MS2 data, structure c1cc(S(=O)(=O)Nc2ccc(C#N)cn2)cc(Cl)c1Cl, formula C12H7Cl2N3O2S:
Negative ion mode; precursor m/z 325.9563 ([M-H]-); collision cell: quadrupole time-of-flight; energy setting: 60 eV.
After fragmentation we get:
FAINT (below 5%): 183.972	210.984	234.985. MODERATE (5-30%): 89.014	159.973. INTENSE (above 30% of base peak): 91.030	116.025	118.041.
CCS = 165.7
